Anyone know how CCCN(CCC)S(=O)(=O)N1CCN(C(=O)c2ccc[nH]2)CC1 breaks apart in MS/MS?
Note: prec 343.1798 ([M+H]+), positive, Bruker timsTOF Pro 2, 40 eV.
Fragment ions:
83.061:10 85.077:30 94.029:37 102.128:51 149.038:100 250.159:3
Collision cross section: 260.2
